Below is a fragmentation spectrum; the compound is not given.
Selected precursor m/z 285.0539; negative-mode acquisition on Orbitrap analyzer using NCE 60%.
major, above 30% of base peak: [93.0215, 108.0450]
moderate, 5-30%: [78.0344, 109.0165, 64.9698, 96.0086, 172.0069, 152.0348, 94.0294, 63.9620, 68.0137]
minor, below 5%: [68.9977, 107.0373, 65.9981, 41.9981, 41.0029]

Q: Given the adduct [M-H]-, what is the neutral mass? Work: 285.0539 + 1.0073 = 286.0612 Da.
5 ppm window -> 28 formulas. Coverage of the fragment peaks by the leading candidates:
C12H7FN6O2 -1.0 ppm, 91%
C9H16F2N2O2S2 -3.3 ppm, 100%
C11H14N2O5S -4.1 ppm, 100%
C9H13F3N2O3S +4.5 ppm, 100%
C9H8F2N6O3 -5.0 ppm, 93%
Rather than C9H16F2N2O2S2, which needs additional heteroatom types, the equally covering C11H14N2O5S is selected (-4.1 ppm, RDBE 6).
Annotated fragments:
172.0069 C6H6NO3S-, loss of C5H7NO2
108.0450 C6H6NO-, loss of C5H7NO4S
94.0294 C5H4NO-, loss of C6H9NO4S
93.0215 C5H3NO-, loss of C6H10NO4S
78.0344 C5H4N-, loss of C6H9NO5S
64.9698 HO2S-, loss of C11H12N2O3
63.9620 O2S-, loss of C11H13N2O3
Identified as C=CCN(CC(=O)O)S(=O)(=O)c1cncc(OC)c1 (molecular formula C11H14N2O5S).
